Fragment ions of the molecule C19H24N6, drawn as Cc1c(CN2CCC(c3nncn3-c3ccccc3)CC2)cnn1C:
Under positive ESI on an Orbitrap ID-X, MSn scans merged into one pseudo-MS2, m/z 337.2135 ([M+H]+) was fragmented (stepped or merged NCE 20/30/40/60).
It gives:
strong (>30%): 56.0494 [C3H6N+] 109.0758 [C6H9N2+]
medium (5-30%): 82.0650 [C5H8N+] 212.1184 [C13H14N3+] 229.1448 [C13H17N4+] 337.2132 [C19H25N6+]
